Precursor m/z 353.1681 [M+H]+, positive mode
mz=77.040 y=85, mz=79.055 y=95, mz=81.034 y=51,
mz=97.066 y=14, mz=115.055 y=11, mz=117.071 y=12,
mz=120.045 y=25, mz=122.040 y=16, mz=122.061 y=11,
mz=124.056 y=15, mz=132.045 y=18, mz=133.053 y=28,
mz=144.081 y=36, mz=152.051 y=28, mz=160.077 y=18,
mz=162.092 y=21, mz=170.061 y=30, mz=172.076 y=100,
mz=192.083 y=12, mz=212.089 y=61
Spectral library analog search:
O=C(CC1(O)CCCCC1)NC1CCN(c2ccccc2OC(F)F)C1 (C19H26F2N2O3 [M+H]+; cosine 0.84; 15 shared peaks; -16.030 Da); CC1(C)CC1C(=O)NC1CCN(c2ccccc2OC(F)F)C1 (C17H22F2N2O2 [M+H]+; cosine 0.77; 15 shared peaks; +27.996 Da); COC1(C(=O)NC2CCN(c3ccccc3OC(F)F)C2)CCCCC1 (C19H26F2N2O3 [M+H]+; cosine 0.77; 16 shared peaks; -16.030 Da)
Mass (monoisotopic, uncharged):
352.1598
Neutral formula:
C18H22F2N2O3
Determine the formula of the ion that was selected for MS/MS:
C18H23F2N2O3+
Major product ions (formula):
212.089 C11H12F2NO+, 122.040 C7H5FN+, 97.066 C6H9O+
Assign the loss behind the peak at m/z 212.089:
C7H11NO2
Which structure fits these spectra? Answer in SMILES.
O=C(NC1CCN(c2ccccc2OC(F)F)C1)C1CC2CCC1O2
MS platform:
Bruker timsTOF Pro 2
Collision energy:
60 eV
Collision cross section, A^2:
176.5
